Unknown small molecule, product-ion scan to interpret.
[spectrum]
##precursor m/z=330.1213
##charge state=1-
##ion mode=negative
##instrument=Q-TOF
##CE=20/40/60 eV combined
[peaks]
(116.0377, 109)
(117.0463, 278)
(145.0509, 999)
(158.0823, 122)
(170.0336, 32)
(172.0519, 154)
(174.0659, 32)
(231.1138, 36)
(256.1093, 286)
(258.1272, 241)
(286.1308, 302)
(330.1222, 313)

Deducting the [M-H]- adduct from the precursor gives 330.1213 + 1.0073 = 331.1286 Da.
Even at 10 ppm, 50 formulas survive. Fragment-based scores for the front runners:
C15H17N5O4 +1.6 ppm, 100%
C12H18FN5O5 -1.9 ppm, 94%
C13H22N3O5P -3.4 ppm, 94%
Given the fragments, C15H17N5O4 is the most plausible formula (+1.6 ppm; RDBE 10).
Peak-by-peak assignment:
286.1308 C14H16N5O2-, loss of carbon dioxide (CO2)
158.0823 C7H12NO3-, loss of C8H4N4O
Product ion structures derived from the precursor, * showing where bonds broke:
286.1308 *CN(C(=O)c1ccc(-n2cnnn2)cc1)C1CCOCC1
158.0823 *N(CC(=O)O)C1CCOCC1
Output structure O=C(O)CN(C(=O)c1ccc(-n2cnnn2)cc1)C1CCOCC1, formula C15H17N5O4.
